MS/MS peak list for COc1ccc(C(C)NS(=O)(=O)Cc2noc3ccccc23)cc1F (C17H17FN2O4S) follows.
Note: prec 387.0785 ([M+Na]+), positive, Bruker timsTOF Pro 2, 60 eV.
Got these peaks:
High (>30%): [103.055 / 138.048 [C8H7FO+] / 153.072]
Mid (5-30%): [84.032 / 109.045 [C7H6F+] / 123.062 / 125.041 [C7H6FO+] / 137.041 [C8H6FO+]]
CCS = 185.7
